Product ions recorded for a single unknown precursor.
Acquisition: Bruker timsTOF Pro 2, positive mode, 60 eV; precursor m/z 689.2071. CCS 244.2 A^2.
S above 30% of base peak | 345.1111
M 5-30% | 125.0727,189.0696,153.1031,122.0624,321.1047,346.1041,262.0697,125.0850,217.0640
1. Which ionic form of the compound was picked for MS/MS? [2M+H]+
2. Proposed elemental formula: C15H18F2N2O3S
3. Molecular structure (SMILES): C=CCN1CCC(N(C)S(=O)(=O)c2cc(F)c(C)cc2F)C1=O
